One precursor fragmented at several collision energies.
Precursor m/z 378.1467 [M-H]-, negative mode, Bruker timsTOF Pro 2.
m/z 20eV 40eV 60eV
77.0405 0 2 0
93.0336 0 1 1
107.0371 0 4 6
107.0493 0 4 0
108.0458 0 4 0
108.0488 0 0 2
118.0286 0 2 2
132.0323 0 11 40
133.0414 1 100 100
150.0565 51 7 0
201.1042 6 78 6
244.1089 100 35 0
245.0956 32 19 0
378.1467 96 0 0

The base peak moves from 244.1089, C13H14N3O2-, at the lowest energy to 133.0414, C7H5N2O-, at the highest.
Suggest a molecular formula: C21H21N3O4
SMILES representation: NC(=O)C(OC(=O)C1CCN(c2nc3ccccc3o2)CC1)c1ccccc1
